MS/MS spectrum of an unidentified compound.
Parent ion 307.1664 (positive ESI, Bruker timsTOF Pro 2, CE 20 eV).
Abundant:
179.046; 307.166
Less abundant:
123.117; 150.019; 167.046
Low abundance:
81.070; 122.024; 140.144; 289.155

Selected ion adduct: [M+H]+. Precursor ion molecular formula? C16H23N2O4+. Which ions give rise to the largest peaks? 179.046 C8H7N2O3+; 167.046 C7H7N2O3+; 123.117 C9H15+. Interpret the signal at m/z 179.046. C8H7N2O3+. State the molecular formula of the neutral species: C16H22N2O4. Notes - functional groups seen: carboxylic acid; amide; pyridine. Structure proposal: C(=O)(O)c1ccc(C(=O)NCC(C)(C)C2CCCCO2)nc1. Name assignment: 6-{[2-methyl-2-(oxan-2-yl)propyl]carbamoyl}pyridine-3-carboxylic acid.
